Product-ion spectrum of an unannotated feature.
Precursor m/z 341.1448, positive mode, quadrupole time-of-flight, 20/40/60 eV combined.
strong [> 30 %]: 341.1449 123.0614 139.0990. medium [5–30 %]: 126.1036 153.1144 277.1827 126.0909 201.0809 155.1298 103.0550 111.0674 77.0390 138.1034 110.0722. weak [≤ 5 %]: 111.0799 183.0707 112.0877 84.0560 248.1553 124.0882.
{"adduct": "[M+H]+", "formula": "C15H21FN4O2S", "smiles": "Cc1ccc(CS(=O)(=O)NCc2nnc(C(C)C)n2C)cc1F"}
